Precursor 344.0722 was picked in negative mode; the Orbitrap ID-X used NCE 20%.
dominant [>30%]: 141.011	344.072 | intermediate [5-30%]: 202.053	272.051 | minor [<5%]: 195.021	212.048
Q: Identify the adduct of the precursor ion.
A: [M-H]-
Q: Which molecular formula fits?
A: C15H20ClNO4S
Q: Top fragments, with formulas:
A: 272.051 C12H15ClNO2S-; 202.053 C8H12NO3S-; 195.021 C10H8ClO2-; 141.011 C7H6ClO-
Q: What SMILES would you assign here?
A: Cc1ccc(Cl)c(OC(C)C(=O)NC2CCS(=O)(=O)CC2)c1
